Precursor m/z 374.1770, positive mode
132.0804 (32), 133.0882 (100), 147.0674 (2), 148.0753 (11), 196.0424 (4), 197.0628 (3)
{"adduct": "[M+H]+", "candidate_formulas": "C18H25F2NO5 (-1.0 ppm), C21H27NO3S (-3.9 ppm), C12H29FN5O3PS (-4.2 ppm); 33 CHNOPSFCl formulas within 5 ppm", "formula": "C21H27NO3S", "smiles": "CCOc1cc(C)c(C(C)C)cc1S(=O)(=O)N1CCCc2ccccc21", "instrument": "Orbitrap ID-X", "collision_energy": "30% (normalized)"}
